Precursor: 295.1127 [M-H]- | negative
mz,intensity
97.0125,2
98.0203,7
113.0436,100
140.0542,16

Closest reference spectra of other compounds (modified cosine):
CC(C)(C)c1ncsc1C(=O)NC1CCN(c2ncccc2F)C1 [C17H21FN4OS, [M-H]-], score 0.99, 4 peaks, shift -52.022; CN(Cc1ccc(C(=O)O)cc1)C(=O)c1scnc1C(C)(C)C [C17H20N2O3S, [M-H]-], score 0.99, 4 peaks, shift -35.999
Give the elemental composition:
C14H20N2O3S
Precursor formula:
C14H19N2O3S-
2D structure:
CC(C)(C)c1ncsc1C(=O)N1CCC(C(=O)O)CC1
Instrument:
Bruker timsTOF Pro 2
Which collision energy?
40 eV
Collision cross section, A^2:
175.9
